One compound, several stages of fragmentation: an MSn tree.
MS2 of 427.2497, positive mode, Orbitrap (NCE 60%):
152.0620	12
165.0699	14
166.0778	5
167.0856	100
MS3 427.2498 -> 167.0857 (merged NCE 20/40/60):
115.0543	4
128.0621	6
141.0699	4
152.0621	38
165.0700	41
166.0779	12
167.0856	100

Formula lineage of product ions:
C27H31N4O+ -(C14H20N4O)-> C13H11+
- Which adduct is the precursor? [M+H]+
- So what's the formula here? C27H30N4O
- Ontology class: Diphenylmethanes
- Known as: oxatomide
- Predicted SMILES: O=c1[nH]c2ccccc2n1CCCN1CCN(C(c2ccccc2)c2ccccc2)CC1
